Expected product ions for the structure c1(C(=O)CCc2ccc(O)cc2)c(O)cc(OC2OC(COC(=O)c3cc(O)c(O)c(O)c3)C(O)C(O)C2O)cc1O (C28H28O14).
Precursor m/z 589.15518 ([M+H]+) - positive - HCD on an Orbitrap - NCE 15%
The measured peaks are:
mz = np.array([97.02828,107.04930,127.03890,145.04958,153.01823,171.02896,275.09149,297.06067,315.07123,317.10217,365.10248,383.11322])
abundance = np.array([2,4,6,6,84,45,100,29,73,10,2,2])
